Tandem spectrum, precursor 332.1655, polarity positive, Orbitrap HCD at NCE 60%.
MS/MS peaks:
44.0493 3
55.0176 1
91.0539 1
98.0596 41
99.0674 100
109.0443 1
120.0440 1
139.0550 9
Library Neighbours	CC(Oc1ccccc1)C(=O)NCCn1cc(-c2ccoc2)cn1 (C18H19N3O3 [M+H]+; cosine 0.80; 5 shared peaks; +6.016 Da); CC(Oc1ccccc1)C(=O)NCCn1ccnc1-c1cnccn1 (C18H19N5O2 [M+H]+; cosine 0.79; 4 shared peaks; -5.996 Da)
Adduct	[M+H]+
Candidate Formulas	C19H22FNO3 (-0.4 ppm), C10H24F2N5O3P (-0.8 ppm), C11H26FN3O5S (+1.5 ppm); 21 CHNOPSFCl formulas within 5 ppm
Formula	C19H22FNO3
Groups	amide, benzene ring, aryl fluoride
Smiles	Cc1cc(C)cc(OCCNC(=O)C(C)Oc2ccccc2F)c1
